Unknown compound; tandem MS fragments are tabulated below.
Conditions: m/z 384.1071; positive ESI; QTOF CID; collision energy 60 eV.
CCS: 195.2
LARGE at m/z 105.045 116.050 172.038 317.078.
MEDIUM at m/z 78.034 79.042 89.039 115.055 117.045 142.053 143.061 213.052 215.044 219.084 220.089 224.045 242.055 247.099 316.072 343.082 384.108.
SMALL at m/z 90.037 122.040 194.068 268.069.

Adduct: [M+H]+
Precursor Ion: C19H13F3N5O+
Formula: C19H12F3N5O
Smiles: FC(F)(F)c1cc(Oc2ccc(-n3cccn3)cc2)nc(-c2ccncc2)n1
